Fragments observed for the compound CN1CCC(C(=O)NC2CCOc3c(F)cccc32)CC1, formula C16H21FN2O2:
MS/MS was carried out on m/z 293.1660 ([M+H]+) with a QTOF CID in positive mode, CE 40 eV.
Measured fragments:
77.0390(5) = C6H5+;93.0575(3) = C6H7N+;98.0968(17) = C6H12N+;103.0545(41) = C8H7+;108.0811(11) = C7H10N+;123.0609(68) = C8H8F+;126.0917(66) = C7H12NO+;131.0496(4) = C9H7O+;133.0453(2) = C9H6F+;143.1187(4) = C7H15N2O+;151.0559(100) = C9H8FO+;293.1669(3) = C16H22FN2O2+
Ion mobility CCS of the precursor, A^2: 172.9
